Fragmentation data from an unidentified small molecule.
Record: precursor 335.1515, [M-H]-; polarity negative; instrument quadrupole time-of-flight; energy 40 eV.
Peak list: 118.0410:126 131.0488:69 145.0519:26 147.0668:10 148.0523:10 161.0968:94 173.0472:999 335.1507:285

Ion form [M-H]-; neutral M computed as 335.1515 + 1.0073 = 336.1588.
formula_candidates=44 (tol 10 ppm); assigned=C19H20N4O2; error=+0.4 ppm; rdbe=12
So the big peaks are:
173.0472 C8H5N4O-, loss of C11H14O
161.0968 C11H13O-, loss of C8H6N4O
131.0488 C9H7O-, loss of C10H12N4O
118.0410 C6H4N3-, loss of C13H15NO2
These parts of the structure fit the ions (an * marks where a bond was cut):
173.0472 *C(=O)NCc1nc2cccnc2[nH]1
161.0968 *C1(c2ccccc2)CCOCC1
118.0410 *c1nc2cccnc2[nH]1
The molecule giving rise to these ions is c1ccnc2[nH]c(CNC(=O)C3(c4ccccc4)CCOCC3)nc12 (C19H20N4O2).
